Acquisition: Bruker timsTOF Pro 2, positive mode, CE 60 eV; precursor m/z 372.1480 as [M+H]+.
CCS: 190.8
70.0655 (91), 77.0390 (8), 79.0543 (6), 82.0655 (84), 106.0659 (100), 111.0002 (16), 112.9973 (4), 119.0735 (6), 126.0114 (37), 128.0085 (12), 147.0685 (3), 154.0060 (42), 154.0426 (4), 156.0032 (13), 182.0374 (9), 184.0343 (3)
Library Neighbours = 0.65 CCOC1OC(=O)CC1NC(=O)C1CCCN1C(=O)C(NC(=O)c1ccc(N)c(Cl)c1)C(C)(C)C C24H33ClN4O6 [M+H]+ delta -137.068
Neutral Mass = 371.1401
Candidate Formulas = C20H22ClN3O2 (+1.8 ppm), C14H26FNO7S (-1.8 ppm), C16H28Cl2FNO3 (-6.2 ppm), C13H18F5N5O2 (+7.2 ppm), C14H21N5O7 (-9.1 ppm); 76 CHNOPSFCl formulas within 10 ppm
Formula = C20H22ClN3O2
Fragments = 182.0374 C9H9ClNO+, 154.0060 C7H5ClNO+, 126.0114 C6H5ClN+, 111.0002 C6H4Cl+, 106.0659 C7H8N+, 82.0655 C5H8N+, 77.0390 C6H5+, 70.0655 C4H8N+
Smiles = O=C(CCN1CCCC1C(=O)Nc1ccccc1)Nc1cccc(Cl)c1
